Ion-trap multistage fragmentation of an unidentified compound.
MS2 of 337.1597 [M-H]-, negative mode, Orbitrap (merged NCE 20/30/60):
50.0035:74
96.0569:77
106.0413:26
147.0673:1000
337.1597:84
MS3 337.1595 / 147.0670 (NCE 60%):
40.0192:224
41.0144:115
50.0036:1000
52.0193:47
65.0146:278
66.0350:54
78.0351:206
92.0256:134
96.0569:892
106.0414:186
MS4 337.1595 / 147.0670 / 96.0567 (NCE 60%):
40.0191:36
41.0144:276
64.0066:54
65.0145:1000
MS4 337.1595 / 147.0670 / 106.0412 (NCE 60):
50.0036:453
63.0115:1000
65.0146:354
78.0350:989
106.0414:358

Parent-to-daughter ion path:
C15H19F2N6O-, minus C8H12F2N2O gives C7H7N4-, minus C3HN gives C4H6N3-
C15H19F2N6O-, minus C8H12F2N2O gives C7H7N4-, minus C2H3N gives C5H4N3-
Question: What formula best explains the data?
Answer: C15H20F2N6O
Question: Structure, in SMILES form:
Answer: Cc1cc2nccc(NC(=O)NC3CCN(CC(F)F)CC3)n2n1
Question: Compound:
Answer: 1-[1-(2,2-difluoroethyl)piperidin-4-yl]-3-{2-methylpyrazolo[1,5-a]pyrimidin-7-yl}urea
